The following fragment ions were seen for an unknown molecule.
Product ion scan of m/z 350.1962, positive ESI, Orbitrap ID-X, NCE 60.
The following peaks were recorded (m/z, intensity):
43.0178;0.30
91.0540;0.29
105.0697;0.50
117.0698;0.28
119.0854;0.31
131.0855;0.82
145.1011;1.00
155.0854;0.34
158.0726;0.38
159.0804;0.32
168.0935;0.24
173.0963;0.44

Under [M+NH4]+, neutral M equals 350.1962 - 18.0338 = 332.1624 Da.
The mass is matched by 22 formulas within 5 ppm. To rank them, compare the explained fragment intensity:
C19H24O5 0.0 ppm, 100%
C10H18F2N10O -2.8 ppm, 100%
C20H20N4O -4.0 ppm, 100%
C20H25FOS +4.1 ppm, 100%
Rather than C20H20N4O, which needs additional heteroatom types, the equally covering C19H24O5 is selected (0.0 ppm, RDBE 8).
My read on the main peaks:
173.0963 C12H13O+, loss of C7H15NO4
159.0804 C11H11O+, loss of C8H17NO4
158.0726 C11H10O+, loss of C8H18NO4
155.0854 C12H11+, loss of C7H17NO5
145.1011 C11H13+, loss of C8H15NO5
131.0855 C10H11+, loss of C9H17NO5
105.0697 C8H9+, loss of C11H19NO5
Final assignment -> Arnicolide D, C19H24O5, C1C(C)C2C=CC(=O)C2(C)C(OC(=O)C(=C)C)C2C1OC(=O)C2C
What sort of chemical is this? Lipids and lipid-like molecules > Prenol lipids > Terpene lactones
Where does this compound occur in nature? Arnica montana, Arnica acaulis
